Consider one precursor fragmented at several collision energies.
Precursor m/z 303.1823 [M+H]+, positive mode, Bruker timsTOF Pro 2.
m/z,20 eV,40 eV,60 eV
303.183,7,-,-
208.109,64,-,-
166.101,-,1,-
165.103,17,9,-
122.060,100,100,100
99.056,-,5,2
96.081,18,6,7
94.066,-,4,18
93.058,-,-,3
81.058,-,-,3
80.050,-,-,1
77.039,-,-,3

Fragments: 208.109 C10H14N3O2+, 165.103 C9H13N2O+, 122.060 C7H8NO+, 96.081 C6H10N+, 94.066 C6H8N+
Formula: C16H22N4O2
Smiles: Cc1nnc(CC2CCC(NC(=O)c3ccc(C)n3C)C2)o1
Name: 1,5-dimethyl-N-[(1S,3R)-3-[(5-methyl-1,3,4-oxadiazol-2-yl)methyl]cyclopentyl]-1H-pyrrole-2-carboxamide
